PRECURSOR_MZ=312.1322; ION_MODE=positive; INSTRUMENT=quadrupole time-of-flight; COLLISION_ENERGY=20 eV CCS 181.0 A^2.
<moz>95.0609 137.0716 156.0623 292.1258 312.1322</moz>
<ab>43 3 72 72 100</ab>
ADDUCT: [M+H]+
FORMULA: C15H16F3N3O
NEUTRAL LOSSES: FH (hydrogen fluoride) to 292.1258
SMILES: Cc1cc(NC(=O)CCc2cnn(C)c2)ccc1C(F)(F)F
